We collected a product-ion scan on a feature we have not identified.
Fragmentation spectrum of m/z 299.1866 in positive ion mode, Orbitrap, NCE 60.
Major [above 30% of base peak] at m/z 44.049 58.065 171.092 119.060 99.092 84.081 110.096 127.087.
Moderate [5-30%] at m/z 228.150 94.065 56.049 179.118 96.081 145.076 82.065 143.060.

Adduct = [M+H]+
Fragments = 171.092 C11H11N2+; 58.065 C3H8N+; 44.049 C2H6N+
Formula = C17H22N4O
Groups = lactam, tertiary amine, pyridine, piperidine
Smiles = CN1CCC(N2CCC(c3c[nH]c4ncccc34)CC2)C1=O
